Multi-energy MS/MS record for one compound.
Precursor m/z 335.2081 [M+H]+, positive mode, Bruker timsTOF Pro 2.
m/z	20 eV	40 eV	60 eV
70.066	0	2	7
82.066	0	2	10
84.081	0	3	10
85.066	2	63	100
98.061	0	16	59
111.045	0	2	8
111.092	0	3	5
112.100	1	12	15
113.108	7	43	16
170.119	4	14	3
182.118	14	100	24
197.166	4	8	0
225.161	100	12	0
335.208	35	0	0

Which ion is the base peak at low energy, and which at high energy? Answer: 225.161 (C12H21N2O2+) and 85.066 (C5H9O+), respectively.
Fragments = 225.161 C12H21N2O2+, 182.118 C10H16NO2+, 170.119 C9H16NO2+, 113.108 C6H13N2+, 112.100 C6H12N2+, 98.061 C5H8NO+, 85.066 C5H9O+, 82.066 C5H8N+
Formula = C17H26N4O3
Smiles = CC1CCOC1C(=O)N1CCCN(Cc2noc(C3CC3)n2)CC1
